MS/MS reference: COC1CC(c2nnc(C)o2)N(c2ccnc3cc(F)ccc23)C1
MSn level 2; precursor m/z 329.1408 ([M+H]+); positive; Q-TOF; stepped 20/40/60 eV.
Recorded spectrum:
major (above 30% of base peak) | 329.143
moderate (5-30%) | 147.048 / 161.063 / 162.064 / 175.067 / 186.064 / 187.067 / 189.046 / 213.083 / 219.093 / 245.109
minor (below 5%) | 174.061
Ion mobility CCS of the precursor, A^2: 174.9
